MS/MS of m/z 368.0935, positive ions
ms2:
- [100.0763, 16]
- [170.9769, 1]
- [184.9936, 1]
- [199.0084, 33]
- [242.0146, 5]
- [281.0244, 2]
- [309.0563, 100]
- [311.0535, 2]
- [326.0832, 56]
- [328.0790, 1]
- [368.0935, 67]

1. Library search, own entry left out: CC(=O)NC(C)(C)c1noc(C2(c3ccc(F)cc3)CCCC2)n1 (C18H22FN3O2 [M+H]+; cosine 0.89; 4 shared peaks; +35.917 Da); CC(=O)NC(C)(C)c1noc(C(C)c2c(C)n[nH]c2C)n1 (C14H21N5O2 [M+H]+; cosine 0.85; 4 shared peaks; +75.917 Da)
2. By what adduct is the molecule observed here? [M+H]+
3. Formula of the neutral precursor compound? C17H19Cl2N3O2
4. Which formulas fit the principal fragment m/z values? 326.0832 C15H18Cl2N3O+, 309.0563 C15H15Cl2N2O+, 199.0084 C10H9Cl2+, 100.0763 C5H10NO+
5. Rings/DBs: 9
6. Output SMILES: CC(=O)NC(C)(C)c1noc(C2(c3ccc(Cl)c(Cl)c3)CCC2)n1
7. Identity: N-(2-{5-[1-(3,4-dichlorophenyl)cyclobutyl]-1,2,4-oxadiazol-3-yl}propan-2-yl)acetamide
8. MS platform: Bruker timsTOF Pro 2
9. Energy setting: 20 eV
10. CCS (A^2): 182.9
